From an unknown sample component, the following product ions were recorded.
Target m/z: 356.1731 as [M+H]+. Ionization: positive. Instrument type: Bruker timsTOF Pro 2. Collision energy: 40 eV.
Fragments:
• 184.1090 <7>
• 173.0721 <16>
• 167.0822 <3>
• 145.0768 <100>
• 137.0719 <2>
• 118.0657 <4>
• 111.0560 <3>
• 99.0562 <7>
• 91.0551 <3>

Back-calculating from [M+H]+, 356.1731 - 1.0073 yields a neutral mass of 355.1658 Da.
Accurate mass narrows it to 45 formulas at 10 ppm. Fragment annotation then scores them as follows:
C15H22FN5O4 +0.7 ppm, 100%
C16H26N3O4P -0.8 ppm, 100%
C18H21N5O3 +3.9 ppm, 100%
Result: C18H21N5O3 (+3.9 ppm, RDBE 11). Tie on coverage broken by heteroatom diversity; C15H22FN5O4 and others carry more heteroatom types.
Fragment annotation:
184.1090 C8H14N3O2+, loss of C10H8N2O
173.0721 C10H9N2O+, loss of C8H13N3O2
145.0768 C9H9N2+, loss of C9H13N3O3
99.0562 C4H7N2O+, loss of C14H15N3O2
Explained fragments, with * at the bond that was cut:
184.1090 *NC1COCC1Oc1cnn(C)c1
173.0721 *C(=O)Cc1nn(C)c2ccccc12
145.0768 *Cc1nn(C)c2ccccc12
99.0562 *Oc1cnn(C)c1
Match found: C18H21N5O3 / Cn1cc(OC2COCC2NC(=O)Cc2nn(C)c3ccccc23)cn1
